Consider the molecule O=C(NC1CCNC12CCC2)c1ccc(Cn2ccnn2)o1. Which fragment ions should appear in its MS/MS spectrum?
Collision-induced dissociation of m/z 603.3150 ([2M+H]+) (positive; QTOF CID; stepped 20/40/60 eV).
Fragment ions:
302.162	100	C15H20N5O2+
233.129	24	C13H17N2O2+
108.082	20	C7H10N+
107.051	4	C7H7O+
188.109	2
205.133	2	C12H17N2O+
CCS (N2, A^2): 245.3
